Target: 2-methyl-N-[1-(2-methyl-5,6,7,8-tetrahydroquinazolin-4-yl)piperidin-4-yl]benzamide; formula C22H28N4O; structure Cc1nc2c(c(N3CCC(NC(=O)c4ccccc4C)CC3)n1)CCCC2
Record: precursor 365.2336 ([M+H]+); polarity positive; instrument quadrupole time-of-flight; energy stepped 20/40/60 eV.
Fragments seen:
+++ [> 30 %] | 365.2345 119.0495
++ [5–30 %] | 230.1658 176.1188 135.0921 91.0546
+ [≤ 5 %] | 164.1189
Collision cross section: 195.4
